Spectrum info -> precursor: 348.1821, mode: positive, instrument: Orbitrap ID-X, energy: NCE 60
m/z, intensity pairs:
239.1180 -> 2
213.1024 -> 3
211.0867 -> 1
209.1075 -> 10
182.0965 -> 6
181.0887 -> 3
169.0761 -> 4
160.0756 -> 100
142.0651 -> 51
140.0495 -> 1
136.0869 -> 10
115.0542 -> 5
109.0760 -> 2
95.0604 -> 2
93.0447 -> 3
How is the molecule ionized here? [M+H]+. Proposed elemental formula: C20H21N5O. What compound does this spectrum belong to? 6-methyl-2-[4-(2-methylpyrimidin-4-yl)piperazine-1-carbonyl]quinoline. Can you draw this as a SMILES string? Cc1ccc2nc(C(=O)N3CCN(c4ccnc(C)n4)CC3)ccc2c1.
